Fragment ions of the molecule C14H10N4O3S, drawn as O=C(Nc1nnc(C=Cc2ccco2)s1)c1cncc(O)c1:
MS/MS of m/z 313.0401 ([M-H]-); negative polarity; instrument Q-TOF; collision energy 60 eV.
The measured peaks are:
92.0132   15
94.0291   100
119.0247   39
162.0311   28
